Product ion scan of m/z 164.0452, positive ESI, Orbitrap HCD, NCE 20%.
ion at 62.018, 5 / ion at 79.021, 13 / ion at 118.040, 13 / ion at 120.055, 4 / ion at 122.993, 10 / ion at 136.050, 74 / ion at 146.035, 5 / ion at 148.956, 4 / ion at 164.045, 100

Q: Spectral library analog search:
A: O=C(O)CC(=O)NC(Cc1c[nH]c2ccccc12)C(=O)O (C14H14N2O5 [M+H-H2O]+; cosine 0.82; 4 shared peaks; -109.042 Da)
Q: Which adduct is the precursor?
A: [M+H]+
Q: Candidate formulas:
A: C7H5N3O2 (-1.6 ppm)
Q: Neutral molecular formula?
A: C7H5N3O2
